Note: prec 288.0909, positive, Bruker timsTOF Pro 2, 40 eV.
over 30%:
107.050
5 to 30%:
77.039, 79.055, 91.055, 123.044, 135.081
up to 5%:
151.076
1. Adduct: [M+H]+
2. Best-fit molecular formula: C12H17NO5S
3. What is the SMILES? CCOc1ccc(S(=O)(=O)N(C)CC(=O)O)c(C)c1
